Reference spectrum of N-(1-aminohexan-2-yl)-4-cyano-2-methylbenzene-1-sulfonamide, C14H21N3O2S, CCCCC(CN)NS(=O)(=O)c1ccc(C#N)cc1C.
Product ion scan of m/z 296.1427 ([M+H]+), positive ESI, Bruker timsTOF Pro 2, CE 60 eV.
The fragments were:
89.039, int 1.000
116.050, int 0.870
90.034, int 0.175
103.041, int 0.035
109.010, int 0.032
CCS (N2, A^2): 175.3
